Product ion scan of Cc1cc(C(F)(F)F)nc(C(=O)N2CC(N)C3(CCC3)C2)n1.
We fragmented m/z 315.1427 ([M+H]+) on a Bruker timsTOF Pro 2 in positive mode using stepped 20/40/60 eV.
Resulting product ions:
big peaks (over 30%)	161.0329	298.1173	315.1432
mid-size peaks (5 to 30%)	81.0711	110.0974	141.0268	189.0273	206.0543
CCS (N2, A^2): 168.7
